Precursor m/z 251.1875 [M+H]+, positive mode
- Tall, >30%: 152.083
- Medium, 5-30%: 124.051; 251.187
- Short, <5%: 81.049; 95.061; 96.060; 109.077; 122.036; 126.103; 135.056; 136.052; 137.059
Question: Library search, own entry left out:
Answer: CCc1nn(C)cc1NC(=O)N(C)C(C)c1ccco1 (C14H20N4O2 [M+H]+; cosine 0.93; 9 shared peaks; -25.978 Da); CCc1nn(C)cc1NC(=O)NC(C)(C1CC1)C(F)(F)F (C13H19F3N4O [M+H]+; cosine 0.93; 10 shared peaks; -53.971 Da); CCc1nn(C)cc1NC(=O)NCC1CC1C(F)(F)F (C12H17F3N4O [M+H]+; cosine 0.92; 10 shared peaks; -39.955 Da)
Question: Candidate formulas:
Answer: C10H23FN4O2 (-1.1 ppm), C11H27N2O2P (-3.2 ppm), C13H22N4O (+3.4 ppm), C12H27ClN2O (-3.9 ppm), C12H26O5 (+8.8 ppm)
Question: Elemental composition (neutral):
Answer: C13H22N4O
Question: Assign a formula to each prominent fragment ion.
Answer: 152.083 C7H10N3O+, 124.051 C5H6N3O+, 109.077 C6H9N2+, 95.061 C5H7N2+
Question: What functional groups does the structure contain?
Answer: urea; pyrazole
Question: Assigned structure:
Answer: C=CCC(CC)NC(=O)Nc1cn(C)nc1CC
Question: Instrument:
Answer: Bruker timsTOF Pro 2
Question: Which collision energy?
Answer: 20/40/60 eV combined
Question: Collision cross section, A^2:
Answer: 168.2
